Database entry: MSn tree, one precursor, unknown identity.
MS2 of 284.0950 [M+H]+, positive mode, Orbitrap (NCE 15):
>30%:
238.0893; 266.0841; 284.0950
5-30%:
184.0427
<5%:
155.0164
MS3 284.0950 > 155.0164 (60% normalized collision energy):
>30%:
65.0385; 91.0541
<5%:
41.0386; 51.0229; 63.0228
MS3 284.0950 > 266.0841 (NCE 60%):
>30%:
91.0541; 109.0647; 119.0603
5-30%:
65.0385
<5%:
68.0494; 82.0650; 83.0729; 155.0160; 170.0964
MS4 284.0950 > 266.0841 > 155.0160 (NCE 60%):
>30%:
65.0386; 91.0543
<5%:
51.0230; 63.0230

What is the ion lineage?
C13H18NO4S+ -(C6H11NO2)-> C7H7O2S+
C13H18NO4S+ -(H2O)-> C13H16NO3S+ -(C6H9NO)-> C7H7O2S+
Q: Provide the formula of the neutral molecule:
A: C13H17NO4S
Q: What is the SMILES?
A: Cc1ccc(S(=O)(=O)N2CCCC(C(=O)O)C2)cc1
